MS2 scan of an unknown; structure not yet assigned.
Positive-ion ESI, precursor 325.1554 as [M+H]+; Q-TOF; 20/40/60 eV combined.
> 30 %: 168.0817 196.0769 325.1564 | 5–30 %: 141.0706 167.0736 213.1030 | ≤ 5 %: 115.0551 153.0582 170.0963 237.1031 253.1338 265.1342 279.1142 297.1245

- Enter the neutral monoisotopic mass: 324.1474
- Elemental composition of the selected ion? C19H21N2O3+
- Can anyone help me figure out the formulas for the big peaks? 253.1338 C16H17N2O+, 213.1030 C13H13N2O+, 196.0769 C13H10NO+, 168.0817 C12H10N+, 167.0736 C12H9N+
- Looking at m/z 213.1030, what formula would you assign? C13H13N2O+
- What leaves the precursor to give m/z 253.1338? C3H4O2
- What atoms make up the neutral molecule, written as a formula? C19H20N2O3
- Sum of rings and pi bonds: 11
- What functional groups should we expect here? carboxylic acid, amide, benzene ring, pyridine
- Assigned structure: Cc1nc(-c2ccccc2)ccc1C(=O)NC1(CC(=O)O)CCC1
